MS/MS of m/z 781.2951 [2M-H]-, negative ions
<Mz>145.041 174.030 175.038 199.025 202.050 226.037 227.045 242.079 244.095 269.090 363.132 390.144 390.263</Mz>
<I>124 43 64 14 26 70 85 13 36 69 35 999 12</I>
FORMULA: C20H20F3N3O2
FRAGMENTS: 390.144 C20H19F3N3O2-; 175.038 C8H6F3O-; 145.041 C8H5N2O-
NAME: 3-({[(5-phenyl-1,3,4-oxadiazol-2-yl)methyl](propan-2-yl)amino}methyl)-5-(trifluoromethyl)phenol
SMILES: CC(C)N(Cc1cc(O)cc(C(F)(F)F)c1)Cc1nnc(-c2ccccc2)o1
INSTRUMENT: Bruker timsTOF Pro 2
COLLISION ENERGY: 60 eV
CCS: 265.6
